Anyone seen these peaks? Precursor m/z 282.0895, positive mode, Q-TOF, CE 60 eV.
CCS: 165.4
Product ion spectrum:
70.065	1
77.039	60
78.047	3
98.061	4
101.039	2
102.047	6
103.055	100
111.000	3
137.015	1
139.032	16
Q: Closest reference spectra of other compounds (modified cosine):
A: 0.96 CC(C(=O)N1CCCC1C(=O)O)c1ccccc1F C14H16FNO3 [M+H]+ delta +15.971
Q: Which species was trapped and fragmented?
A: [M+H]+
Q: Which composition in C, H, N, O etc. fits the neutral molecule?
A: C14H16ClNO3
Q: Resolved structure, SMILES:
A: c1ccc(Cl)cc1C(C)NC(=O)C1(C(=O)O)CCC1
